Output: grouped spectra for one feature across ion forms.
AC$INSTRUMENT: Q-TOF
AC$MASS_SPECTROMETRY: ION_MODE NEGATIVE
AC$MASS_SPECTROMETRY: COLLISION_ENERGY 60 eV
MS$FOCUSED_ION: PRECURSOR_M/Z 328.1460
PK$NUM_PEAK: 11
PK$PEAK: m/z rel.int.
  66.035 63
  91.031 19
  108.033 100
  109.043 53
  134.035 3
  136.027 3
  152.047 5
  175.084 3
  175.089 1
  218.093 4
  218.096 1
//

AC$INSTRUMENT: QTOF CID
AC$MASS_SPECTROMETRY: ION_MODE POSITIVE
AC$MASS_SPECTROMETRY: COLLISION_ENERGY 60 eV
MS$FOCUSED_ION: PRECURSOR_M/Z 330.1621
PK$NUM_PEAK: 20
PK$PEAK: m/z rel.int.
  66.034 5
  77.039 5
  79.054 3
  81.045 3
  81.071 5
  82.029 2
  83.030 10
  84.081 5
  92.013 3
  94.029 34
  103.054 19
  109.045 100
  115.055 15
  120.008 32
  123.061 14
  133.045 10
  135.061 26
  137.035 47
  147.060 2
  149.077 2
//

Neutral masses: 329.1533 from 328.1460 as [M-H]-; 329.1548 from 330.1621 as [M+H]+.
From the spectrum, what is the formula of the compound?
C18H20FN3O2
Fragment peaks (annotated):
from the [M+H]+ precursor, 137.035 C6H5N2O2+, 135.061 C9H8F+, 120.008 C6H2NO2+, 109.045 C7H6F+, 94.029 C5H4NO+
Putative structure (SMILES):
CC1(Cc2cccc(F)c2)CCCN1C(=O)c1cc(C(N)=O)c[nH]1
